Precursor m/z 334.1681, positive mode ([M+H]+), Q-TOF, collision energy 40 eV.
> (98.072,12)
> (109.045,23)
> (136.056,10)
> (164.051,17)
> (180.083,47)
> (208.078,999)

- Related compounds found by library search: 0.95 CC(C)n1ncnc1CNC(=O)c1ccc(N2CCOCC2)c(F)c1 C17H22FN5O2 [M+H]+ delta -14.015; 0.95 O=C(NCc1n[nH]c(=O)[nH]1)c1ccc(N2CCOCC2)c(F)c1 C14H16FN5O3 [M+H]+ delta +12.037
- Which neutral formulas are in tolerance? C15H27NO5S (-0.5 ppm), C16H20FN5O2 (+2.2 ppm), C16H23N5OS (-4.5 ppm), C11H26F2N3O4P (-6.2 ppm); 37 CHNOPSFCl formulas within 10 ppm
- Molecular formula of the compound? C16H20FN5O2
- Ion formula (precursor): C16H21FN5O2+
- Do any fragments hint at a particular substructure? 109.045 = fluorobenzyl
- Candidate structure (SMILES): c1(C)nnc(CNC(=O)c2ccc(N3CCOCC3)c(F)c2)n1C
